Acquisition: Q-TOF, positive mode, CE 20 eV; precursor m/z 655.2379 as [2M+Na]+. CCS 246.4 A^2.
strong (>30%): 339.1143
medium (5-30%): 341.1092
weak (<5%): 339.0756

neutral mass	316.1245
formula	C17H20N2O2S
